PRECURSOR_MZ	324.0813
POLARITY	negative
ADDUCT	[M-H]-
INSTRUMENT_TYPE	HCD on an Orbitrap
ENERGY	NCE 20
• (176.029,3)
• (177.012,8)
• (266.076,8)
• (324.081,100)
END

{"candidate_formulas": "C17H15N3O2S (+0.2 ppm), C11H20ClF4NOS (-1.4 ppm), C25H11N (-1.8 ppm), C12H10F3N7O (-4.0 ppm); 33 CHNOPSFCl formulas within 5 ppm", "formula": "C17H15N3O2S", "smiles": "Cc1ccccc1OCC(=O)Nc1nc(-c2ccncc2)cs1"}
